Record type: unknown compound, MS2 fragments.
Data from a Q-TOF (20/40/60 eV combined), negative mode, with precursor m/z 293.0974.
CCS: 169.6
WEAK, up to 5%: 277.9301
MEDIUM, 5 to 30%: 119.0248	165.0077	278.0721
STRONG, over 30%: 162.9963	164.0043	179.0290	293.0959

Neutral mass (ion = [M-H]-): 293.0974 + 1.0073 = 294.1047 Da.
37 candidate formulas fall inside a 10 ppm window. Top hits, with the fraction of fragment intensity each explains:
C8H17F3N2O6 +2.7 ppm, 92%
C14H18N2O3S +2.9 ppm, 97%
C11H16F2N2O5 +6.6 ppm, 69%
The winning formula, C14H18N2O3S, shows a +2.9 ppm deviation and RDBE 7.
Interpreting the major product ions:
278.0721 C13H14N2O3S-, loss of a methyl radical (CH3)
179.0290 C8H7N2OS-, loss of C6H10O2
164.0043 C7H4N2OS-, loss of C7H13O2
162.9963 C7H3N2OS-, loss of C7H14O2
Which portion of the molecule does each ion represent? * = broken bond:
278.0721 *Oc1ccc2nc(SCCC3OCCCO3)[nH]c2c1
179.0290 *Sc1nc2ccc(OC)cc2[nH]1
164.0043 *Oc1ccc2nc(S*)[nH]c2c1
162.9963 *Oc1ccc2nc(S*)[nH]c2c1
The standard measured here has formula C14H18N2O3S and structure COc1ccc2nc(SCCC3OCCCO3)[nH]c2c1.
